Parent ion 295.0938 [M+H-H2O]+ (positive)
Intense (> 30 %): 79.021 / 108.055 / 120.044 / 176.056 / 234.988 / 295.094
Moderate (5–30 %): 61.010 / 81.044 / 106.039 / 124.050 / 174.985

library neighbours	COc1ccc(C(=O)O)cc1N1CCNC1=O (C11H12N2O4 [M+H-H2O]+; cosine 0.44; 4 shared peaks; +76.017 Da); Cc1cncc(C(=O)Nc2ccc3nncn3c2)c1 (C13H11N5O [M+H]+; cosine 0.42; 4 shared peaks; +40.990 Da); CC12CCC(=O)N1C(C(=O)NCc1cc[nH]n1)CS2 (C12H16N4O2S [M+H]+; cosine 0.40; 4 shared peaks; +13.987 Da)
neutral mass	312.0971
candidate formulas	C14H12N6O3 (0.0 ppm), C10H17FN2O8 (+0.6 ppm), C8H17ClF4N4O2 (-1.7 ppm), C11H16ClF3N4O (+2.0 ppm); 31 CHNOPSFCl formulas within 5 ppm
formula	C14H12N6O3
rdbe	12
smiles	Nc1nc(=O)c2nc(CNc3ccc(C(=O)O)cc3)cnc2[nH]1
instrument	Orbitrap ID-X
collision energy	merged NCE 20/45/60
